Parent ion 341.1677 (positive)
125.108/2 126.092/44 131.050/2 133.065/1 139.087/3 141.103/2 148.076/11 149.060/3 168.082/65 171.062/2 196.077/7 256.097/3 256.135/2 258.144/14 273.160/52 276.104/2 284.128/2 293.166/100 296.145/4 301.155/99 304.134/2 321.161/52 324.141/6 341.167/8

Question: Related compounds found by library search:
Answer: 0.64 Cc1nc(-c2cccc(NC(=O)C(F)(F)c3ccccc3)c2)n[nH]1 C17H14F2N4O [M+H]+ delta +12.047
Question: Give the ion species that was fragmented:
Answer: [M+H]+
Question: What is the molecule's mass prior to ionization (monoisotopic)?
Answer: 340.1598
Question: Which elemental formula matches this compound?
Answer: C17H22F2N2O3
Question: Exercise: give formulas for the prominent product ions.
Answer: 324.141 C17H20F2NO3+; 321.161 C17H22FN2O3+; 301.155 C17H21N2O3+; 293.166 C16H22FN2O2+; 273.160 C16H21N2O2+; 196.077 C10H11FNO2+; 168.082 C9H11FNO+; 126.092 C7H12NO+
Question: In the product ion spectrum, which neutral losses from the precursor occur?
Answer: H3N (ammonia) to 324.141, FH (hydrogen fluoride) to 321.161
Question: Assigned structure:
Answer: CCOc1ccccc1C(F)(F)C(=O)N1CCCC(CC(N)=O)C1
Question: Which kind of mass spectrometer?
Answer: Bruker timsTOF Pro 2
Question: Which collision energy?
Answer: 20 eV
Question: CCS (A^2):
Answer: 170.9
